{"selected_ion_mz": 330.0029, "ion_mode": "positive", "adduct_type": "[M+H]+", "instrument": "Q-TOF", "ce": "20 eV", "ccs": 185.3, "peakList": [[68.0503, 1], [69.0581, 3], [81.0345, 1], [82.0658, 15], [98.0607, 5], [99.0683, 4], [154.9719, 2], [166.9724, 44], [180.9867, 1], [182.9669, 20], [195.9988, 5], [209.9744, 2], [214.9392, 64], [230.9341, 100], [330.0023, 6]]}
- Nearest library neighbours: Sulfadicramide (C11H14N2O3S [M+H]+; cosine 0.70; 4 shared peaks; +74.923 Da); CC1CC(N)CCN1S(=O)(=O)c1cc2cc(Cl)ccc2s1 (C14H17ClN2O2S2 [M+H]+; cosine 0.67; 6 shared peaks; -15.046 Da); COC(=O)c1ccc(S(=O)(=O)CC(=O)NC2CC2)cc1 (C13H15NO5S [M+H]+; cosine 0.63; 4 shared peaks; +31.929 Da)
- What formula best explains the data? C13H12ClNO3S2
- What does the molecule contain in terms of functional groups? sulfonamide, benzene ring, thiophene, aryl chloride
- Structural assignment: O=S(=O)(NC1C2COCC21)c1sc2ccccc2c1Cl
- Compound: 3-chloro-N-[(1R,5S,6R)-3-oxabicyclo[3.1.0]hexan-6-yl]-1-benzothiophene-2-sulfonamide
